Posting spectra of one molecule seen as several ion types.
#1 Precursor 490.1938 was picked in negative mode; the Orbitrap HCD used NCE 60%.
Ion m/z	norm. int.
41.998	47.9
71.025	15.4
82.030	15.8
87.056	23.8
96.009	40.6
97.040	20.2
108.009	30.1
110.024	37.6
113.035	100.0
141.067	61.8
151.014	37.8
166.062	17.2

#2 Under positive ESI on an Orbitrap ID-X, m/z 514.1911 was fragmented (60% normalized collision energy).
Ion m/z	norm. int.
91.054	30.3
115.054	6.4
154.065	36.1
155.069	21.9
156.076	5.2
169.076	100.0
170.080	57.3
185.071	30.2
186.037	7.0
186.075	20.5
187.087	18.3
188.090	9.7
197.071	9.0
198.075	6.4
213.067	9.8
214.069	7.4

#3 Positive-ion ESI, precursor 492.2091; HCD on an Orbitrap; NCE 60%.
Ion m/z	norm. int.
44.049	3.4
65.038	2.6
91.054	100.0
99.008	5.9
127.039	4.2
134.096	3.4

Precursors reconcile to 491.2011 from 490.1938 as [M-H]-; 491.2019 from 514.1911 as [M+Na]+; 491.2018 from 492.2091 as [M+H]+.
{"formula": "C22H29N5O8", "fragments": "from the [M+H]+ precursor, 134.096 C9H12N+; 127.039 C6H7O3+; 99.008 C4H3O3+; 91.054 C7H7+; 44.049 C2H6N+", "smiles": "CCOC(=O)C=CC(=O)N(CC(N)=O)NC(=O)C(C)NC(=O)C(C)NC(=O)OCc1ccccc1"}
